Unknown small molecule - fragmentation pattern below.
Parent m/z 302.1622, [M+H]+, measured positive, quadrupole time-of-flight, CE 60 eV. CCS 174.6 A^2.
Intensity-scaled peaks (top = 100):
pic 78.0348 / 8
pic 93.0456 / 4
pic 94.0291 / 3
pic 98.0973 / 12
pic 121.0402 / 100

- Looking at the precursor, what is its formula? C15H20N5O2+
- Label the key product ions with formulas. 121.0402 C6H5N2O+, 98.0973 C6H12N+, 94.0291 C5H4NO+, 93.0456 C5H5N2+, 78.0348 C5H4N+
- To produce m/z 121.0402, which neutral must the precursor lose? C9H15N3O
- Elemental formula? C15H19N5O2
- Molecule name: 2-(5-methyl-1,2,4-oxadiazol-3-yl)-N-(pyridin-3-yl)azepane-1-carboxamide
- SMILES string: Cc1nc(C2CCCCCN2C(=O)Nc2cccnc2)no1
